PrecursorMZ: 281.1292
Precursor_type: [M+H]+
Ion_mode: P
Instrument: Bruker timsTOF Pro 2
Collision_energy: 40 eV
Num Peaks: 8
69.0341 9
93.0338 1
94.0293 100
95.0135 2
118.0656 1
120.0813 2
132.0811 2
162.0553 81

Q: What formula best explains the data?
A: C17H16N2O2
Q: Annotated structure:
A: Cc1oc(-c2ccco2)nc1CN1CCc2ccccc21
